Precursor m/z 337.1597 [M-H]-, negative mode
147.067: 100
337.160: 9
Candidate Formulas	C10H26N8OS2 (-0.4 ppm), C15H20F2N6O (+0.9 ppm), C14H27FN2O4S (-1.7 ppm), C14H24F2N2O5 (+4.9 ppm); 24 CHNOPSFCl formulas within 5 ppm
Formula	C15H20F2N6O
Name	1-[1-(2,2-difluoroethyl)piperidin-4-yl]-3-{2-methylpyrazolo[1,5-a]pyrimidin-7-yl}urea
Smiles	Cc1cc2nccc(NC(=O)NC3CCN(CC(F)F)CC3)n2n1
Instrument	Orbitrap ID-X
Collision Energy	20% (normalized)
